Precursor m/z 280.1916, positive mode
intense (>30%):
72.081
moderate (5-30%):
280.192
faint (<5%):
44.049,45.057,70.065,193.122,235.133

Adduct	[M+H]+
Formula	C16H25NO3
Class	Prenol lipids / Monoterpenoids
Name	Moxisylyte
Smiles	CC(=O)Oc1cc(C(C)C)c(OCCN(C)C)cc1C
Instrument	Orbitrap ID-X
Collision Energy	NCE 30%
